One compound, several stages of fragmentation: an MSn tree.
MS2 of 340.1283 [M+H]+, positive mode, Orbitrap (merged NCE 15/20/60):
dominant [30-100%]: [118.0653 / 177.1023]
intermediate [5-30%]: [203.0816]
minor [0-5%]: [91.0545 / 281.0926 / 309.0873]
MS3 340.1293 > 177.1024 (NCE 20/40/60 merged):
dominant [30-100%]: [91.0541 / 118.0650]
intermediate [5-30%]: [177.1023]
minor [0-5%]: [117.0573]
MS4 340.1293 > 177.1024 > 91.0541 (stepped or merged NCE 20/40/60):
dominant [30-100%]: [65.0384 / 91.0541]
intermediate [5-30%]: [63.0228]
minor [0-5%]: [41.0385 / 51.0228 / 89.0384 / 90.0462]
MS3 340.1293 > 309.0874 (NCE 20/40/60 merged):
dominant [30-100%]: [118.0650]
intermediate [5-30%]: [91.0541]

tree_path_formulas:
C18H18N3O4+ -(C8H5NO3)-> C10H13N2O+ -(C3H6N2O)-> C7H7+
C18H18N3O4+ -(CH5N)-> C17H13N2O4+
1. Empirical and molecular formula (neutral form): C18H17N3O4
2. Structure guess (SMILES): CNC(=O)C1Cc2ccccc2N1C(=O)Nc1ccc2c(c1)OCO2
